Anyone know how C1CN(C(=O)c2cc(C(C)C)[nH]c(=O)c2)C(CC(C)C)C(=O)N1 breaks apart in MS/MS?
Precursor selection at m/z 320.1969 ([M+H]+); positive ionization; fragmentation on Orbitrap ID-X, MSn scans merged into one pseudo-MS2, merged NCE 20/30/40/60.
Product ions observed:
**+++ above 30% of base peak** 207.1128
**++ 5-30%** 67.0541	70.0650	91.0541	93.0697	164.0704	292.2022	320.1969
